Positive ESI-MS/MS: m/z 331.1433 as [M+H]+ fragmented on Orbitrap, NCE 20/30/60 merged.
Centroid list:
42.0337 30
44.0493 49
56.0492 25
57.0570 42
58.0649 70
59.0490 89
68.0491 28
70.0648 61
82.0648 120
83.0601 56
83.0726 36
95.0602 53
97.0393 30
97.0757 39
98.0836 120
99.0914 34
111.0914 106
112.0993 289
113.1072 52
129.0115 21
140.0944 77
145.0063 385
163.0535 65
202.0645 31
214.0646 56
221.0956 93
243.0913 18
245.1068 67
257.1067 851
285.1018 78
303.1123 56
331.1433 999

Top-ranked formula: C13H22N4O4S. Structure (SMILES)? CCOCC(=O)N1CCCN(S(=O)(=O)c2cnn(C)c2)CC1.
